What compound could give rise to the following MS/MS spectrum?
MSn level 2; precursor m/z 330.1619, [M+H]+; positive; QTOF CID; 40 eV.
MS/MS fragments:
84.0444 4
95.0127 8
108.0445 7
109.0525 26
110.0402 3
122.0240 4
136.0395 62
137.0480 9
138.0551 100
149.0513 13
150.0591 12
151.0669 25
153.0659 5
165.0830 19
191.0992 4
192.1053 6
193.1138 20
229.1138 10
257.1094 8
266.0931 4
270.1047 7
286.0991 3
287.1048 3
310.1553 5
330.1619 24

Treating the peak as [M+H]+ leaves a neutral of 330.1619 - 1.0073 = 329.1546 Da.
Taking C18H20FN3O2 from the 40 candidates at 10 ppm (+2.0 ppm error, RDBE 10).
Given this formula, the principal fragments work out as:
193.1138 C11H14FN2+, loss of C7H7NO2
151.0669 C8H8FN2+, loss of C10H13NO2
138.0551 C7H8NO2+, loss of C11H13FN2
136.0395 C7H6NO2+, loss of C11H15FN2
109.0525 C6H7NO+, loss of C12H14FN2O
The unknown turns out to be 5-(7-fluoro-4-propyl-1,2,3,4-tetrahydroquinoxaline-1-carbonyl)-1-methyl-1,2-dihydropyridin-2-one; its formula is C18H20FN3O2 and its SMILES is C(C)CN1CCN(C(=O)c2ccc(=O)n(C)c2)c2cc(F)ccc21.
